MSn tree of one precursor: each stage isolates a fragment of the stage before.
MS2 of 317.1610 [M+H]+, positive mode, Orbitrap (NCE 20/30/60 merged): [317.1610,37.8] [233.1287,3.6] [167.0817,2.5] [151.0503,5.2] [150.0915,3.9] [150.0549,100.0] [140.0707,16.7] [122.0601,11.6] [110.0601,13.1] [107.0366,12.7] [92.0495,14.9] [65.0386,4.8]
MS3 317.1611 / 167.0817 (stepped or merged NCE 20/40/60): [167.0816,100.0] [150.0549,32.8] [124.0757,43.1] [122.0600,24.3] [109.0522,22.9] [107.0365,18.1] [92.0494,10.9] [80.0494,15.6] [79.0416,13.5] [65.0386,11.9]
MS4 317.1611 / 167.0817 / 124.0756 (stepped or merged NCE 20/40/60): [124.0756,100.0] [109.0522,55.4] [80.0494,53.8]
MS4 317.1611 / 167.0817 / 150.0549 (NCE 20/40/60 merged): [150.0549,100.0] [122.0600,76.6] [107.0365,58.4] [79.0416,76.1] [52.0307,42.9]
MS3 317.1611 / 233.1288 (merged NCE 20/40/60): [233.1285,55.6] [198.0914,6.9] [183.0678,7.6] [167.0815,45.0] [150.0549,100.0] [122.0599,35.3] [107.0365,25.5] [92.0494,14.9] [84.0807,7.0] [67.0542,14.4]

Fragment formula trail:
C16H21N4O3+, minus C8H10N2O gives C8H11N2O2+, minus CHNO gives C7H10NO+
C16H21N4O3+, minus C8H10N2O gives C8H11N2O2+, minus H3N gives C8H8NO2+
C16H21N4O3+, minus C3H4N2O gives C13H17N2O2+
1. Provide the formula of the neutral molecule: C16H20N4O3
2. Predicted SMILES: O=C(NC1CCCC1Oc1cn[nH]c1)c1cncc(OC)c1C
